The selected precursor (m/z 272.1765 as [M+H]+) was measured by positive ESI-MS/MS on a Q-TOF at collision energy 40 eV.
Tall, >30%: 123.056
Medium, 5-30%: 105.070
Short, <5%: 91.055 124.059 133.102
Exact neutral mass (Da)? 271.1685. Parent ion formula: C16H22N3O+. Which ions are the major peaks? 123.056 C6H7N2O+, 105.070 C8H9+. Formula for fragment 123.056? C6H7N2O+. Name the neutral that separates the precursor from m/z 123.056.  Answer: C10H15N. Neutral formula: C16H21N3O. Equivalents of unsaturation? 8. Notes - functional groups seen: amide, benzene ring, pyrazole. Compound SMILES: CCc1ccc(CCNC(=O)c2cc(C)n(C)n2)cc1. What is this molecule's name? N-[2-(4-ethylphenyl)ethyl]-1,5-dimethyl-1H-pyrazole-3-carboxamide.
